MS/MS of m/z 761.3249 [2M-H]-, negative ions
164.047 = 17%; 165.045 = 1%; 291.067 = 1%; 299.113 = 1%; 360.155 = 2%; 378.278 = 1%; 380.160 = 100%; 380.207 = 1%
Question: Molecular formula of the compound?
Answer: C19H22F3N3O2
Question: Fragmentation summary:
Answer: 164.047 C7H6N3O2-
Question: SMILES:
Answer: Cc1cc(C)c(CC(C(=O)Nc2cc(C(N)=O)n(C)c2)C(F)(F)F)c(C)c1
Question: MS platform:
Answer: Bruker timsTOF Pro 2
Question: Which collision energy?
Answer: 20/40/60 eV combined
Question: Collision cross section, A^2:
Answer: 251.5
